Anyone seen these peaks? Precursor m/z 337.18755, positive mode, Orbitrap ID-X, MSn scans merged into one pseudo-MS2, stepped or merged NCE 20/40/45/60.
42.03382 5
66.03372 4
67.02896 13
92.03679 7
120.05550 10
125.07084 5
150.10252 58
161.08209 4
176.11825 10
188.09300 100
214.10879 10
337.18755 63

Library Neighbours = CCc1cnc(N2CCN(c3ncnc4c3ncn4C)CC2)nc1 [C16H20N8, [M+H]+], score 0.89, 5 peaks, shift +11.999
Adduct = [M+H]+
Candidate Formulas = C16H30ClFN2S (+0.1 ppm), C17H20N8 (-2.4 ppm), C14H29N2O5P (-3.4 ppm); 14 CHNOPSFCl formulas within 5 ppm
Formula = C17H20N8
Fragments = 188.09300 C9H10N5+, 150.10252 C8H12N3+, 67.02896 C3H3N2+
Smiles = Cc1cc(C)nc(N2CCN(c3ccc(-n4cccn4)nn3)CC2)n1
Name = 3-[4-(4,6-dimethylpyrimidin-2-yl)piperazin-1-yl]-6-(1H-pyrazol-1-yl)pyridazine
